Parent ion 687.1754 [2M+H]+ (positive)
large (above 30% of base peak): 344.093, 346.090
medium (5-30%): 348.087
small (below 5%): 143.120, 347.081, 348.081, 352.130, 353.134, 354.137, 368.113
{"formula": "C15H19Cl2N3O2", "rdbe": "7", "groups": "lactam; urea; benzene ring; piperazine; aryl chloride", "smiles": "CC(C)N1CCN(C(=O)NCc2ccc(Cl)c(Cl)c2)CC1=O", "instrument": "Bruker timsTOF Pro 2", "collision_energy": "20 eV", "ccs": "238.3"}
